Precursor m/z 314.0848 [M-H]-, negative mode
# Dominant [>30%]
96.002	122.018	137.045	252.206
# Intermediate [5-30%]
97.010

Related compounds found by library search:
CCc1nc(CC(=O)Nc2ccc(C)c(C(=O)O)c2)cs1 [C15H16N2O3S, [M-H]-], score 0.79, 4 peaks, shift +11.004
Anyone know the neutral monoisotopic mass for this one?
315.0929
Which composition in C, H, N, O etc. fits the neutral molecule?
C17H17NO3S
Putative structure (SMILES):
Cc1ccc(C2CC2C(=O)NCc2cccc(C(=O)O)c2)s1
MS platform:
Bruker timsTOF Pro 2
Energy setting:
40 eV
Collision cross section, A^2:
200.7
